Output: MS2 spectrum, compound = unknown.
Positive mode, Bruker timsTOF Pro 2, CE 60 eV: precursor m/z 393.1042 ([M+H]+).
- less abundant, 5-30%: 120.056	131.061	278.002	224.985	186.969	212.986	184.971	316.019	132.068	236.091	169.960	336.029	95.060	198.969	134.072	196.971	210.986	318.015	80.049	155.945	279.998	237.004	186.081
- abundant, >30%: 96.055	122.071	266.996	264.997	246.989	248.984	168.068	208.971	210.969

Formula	C16H21BrN6O
Smiles	CC(C)n1cnnc1C1CCCN(c2cc(Br)cnc2C(N)=O)C1
